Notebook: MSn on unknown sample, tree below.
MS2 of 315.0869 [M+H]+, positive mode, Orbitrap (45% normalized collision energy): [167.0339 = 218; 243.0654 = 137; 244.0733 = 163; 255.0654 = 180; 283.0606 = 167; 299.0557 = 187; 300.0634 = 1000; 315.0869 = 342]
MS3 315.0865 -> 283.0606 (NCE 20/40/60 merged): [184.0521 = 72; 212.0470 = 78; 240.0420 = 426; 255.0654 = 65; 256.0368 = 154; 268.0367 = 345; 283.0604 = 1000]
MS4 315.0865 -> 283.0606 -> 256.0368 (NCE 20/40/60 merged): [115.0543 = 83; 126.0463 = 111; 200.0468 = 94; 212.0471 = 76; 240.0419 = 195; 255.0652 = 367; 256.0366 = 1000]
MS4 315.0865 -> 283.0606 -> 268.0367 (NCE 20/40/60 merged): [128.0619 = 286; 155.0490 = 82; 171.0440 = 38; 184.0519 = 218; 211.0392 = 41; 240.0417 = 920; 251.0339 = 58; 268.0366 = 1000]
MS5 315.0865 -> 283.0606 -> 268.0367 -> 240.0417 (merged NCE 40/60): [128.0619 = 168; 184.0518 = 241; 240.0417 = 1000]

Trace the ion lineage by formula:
C17H15O6+ -(CH4O)-> C16H11O5+ -(C2H3)-> C14H8O5+
C17H15O6+ -(CH4O)-> C16H11O5+ -(CH3)-> C15H8O5+ -(CO)-> C14H8O4+
Which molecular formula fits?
C17H14O6
NP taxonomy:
Shikimates and Phenylpropanoids > Isoflavonoids
Canonical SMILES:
COc1ccc(-c2coc3cc(O)c(OC)cc3c2=O)cc1O
Library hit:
Odoratin
